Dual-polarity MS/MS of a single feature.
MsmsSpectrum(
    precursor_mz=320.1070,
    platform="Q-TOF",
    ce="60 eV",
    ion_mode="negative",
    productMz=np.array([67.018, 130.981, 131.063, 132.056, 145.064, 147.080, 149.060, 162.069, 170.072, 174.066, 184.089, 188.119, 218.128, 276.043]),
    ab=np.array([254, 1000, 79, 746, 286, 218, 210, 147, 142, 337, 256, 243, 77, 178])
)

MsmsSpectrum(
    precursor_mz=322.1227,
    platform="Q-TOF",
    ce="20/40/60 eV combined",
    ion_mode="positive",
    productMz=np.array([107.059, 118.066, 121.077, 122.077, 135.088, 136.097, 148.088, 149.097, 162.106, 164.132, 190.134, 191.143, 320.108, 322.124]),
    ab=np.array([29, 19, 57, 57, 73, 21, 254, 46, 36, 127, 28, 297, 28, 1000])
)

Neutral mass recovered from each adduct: 321.1143 from 320.1070 as [M-H]-; 321.1154 from 322.1227 as [M+H]+.
FORMULA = C15H19N3O3S
FRAGMENTS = from the [M+H]+ precursor, 164.132 C10H16N2+; 148.088 C8H10N3+; 121.077 C7H9N2+
SMILES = Cc1cc(NS(=O)(=O)c2ccoc2)cnc1N1CCCCC1
